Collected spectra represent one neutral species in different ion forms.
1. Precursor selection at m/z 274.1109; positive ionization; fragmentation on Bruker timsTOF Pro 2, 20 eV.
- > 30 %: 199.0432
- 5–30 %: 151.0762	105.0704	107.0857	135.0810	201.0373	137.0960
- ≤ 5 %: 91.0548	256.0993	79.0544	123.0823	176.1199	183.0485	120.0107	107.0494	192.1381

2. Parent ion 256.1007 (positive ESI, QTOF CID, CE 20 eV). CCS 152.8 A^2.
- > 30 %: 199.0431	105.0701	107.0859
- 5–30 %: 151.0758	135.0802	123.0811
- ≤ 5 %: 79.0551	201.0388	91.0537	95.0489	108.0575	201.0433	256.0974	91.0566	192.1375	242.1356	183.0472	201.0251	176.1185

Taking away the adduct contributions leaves 273.1036 from 274.1109 as [M+H]+; 273.1040 from 256.1007 as [M+H-H2O]+.
FORMULA	C12H19NO4S
FRAGMENTS	from the [M+H-H2O]+ precursor, 199.0431 C9H11O3S+; 135.0802 C9H11O+; 123.0811 C8H11O+; 107.0859 C8H11+; 105.0701 C8H9+
NAME	N-(2-hydroxypropyl)-2-methoxy-4,5-dimethylbenzene-1-sulfonamide
SMILES	c1(OC)cc(C)c(C)cc1S(=O)(=O)NCC(C)O
